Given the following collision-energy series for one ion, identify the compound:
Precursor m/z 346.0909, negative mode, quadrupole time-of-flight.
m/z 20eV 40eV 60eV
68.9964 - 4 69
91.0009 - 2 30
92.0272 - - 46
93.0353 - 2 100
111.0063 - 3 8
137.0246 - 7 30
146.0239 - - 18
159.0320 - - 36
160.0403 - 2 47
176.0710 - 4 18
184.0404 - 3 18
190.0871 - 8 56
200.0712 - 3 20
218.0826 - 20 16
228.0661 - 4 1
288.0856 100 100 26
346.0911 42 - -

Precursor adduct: [M-H]-
List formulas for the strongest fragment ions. 288.0856 C13H13F3NO3-, 218.0826 C12H12NO3-, 200.0712 C12H10NO2-, 190.0871 C11H12NO2-, 184.0404 C11H6NO2-, 176.0710 C10H10NO2-, 160.0403 C9H6NO2-, 146.0239 C8H4NO2-
Anyone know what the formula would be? C15H16F3NO5
Predicted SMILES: C(Oc1cccc(C(=O)N2CC(C)OC(C(F)(F)F)C2)c1)C(=O)O
